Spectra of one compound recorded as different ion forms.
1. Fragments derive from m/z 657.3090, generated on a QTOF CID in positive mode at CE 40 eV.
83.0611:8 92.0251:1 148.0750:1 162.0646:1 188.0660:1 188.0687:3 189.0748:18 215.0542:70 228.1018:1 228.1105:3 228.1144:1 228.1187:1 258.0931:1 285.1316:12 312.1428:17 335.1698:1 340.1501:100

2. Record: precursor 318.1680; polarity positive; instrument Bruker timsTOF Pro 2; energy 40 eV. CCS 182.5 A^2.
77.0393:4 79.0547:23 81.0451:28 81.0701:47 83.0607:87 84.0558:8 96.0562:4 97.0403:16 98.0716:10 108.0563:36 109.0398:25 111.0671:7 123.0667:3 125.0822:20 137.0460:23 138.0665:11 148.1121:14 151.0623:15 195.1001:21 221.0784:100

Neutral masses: 317.1599 from 657.3090 as [2M+Na]+, 317.1607 from 318.1680 as [M+H]+.
- Best-fit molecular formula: C14H19N7O2
- Fragment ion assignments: from the [2M+Na]+ precursor, 340.1501 C14H19N7NaO2+, 189.0748 C7H10N4NaO+, 83.0611 C4H7N2+
- Give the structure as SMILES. o1nc(Cn2nnc(NC(=O)NC3CC=CCC3)c2C)nc1C
